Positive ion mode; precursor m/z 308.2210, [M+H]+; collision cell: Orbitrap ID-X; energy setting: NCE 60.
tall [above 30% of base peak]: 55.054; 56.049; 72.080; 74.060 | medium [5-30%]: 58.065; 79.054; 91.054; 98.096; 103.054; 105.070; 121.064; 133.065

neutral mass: 307.2147
precursor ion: C18H30NO3+
fragments: 74.060 C3H8NO+; 56.049 C3H6N+; 55.054 C4H7+
diagnostic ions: 91.054 = benzyl/tropylium
formula: C18H29NO3
groups: alcohol; secondary amine; benzene ring
smiles: CC(C)NCC(O)COc1ccc(CCOCC2CC2)cc1
name: Levobetaxolol
